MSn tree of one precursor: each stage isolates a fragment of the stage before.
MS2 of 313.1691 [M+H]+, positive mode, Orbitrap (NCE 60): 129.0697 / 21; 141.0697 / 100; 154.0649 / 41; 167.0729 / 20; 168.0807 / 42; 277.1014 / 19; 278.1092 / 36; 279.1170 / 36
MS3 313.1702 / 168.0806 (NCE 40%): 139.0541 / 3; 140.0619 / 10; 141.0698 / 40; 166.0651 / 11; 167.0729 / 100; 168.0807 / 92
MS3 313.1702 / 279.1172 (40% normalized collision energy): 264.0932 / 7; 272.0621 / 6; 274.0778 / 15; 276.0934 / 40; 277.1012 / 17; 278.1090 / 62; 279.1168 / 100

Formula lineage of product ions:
C22H21N2+, minus C10H11N gives C12H10N+
C22H21N2+, minus H6N2 gives C22H15+
Composition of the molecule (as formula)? C22H20N2. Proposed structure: NC(c1ccc2ccccc2c1)C(N)c1ccc2ccccc2c1.
